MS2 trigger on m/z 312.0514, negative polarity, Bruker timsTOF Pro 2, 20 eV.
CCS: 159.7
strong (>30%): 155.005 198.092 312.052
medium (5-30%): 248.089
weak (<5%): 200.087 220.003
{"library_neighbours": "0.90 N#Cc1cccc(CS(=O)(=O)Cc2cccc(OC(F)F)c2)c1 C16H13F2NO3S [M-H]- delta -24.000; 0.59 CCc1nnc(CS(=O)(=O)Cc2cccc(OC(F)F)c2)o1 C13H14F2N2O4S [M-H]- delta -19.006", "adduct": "[M-H]-", "formula": "C14H13F2NO3S", "fragments": "155.005 C6H5NO2S-", "groups": "sulfone; benzene ring; pyridine", "smiles": "O=S(=O)(Cc1ccncc1)Cc1cccc(OC(F)F)c1"}
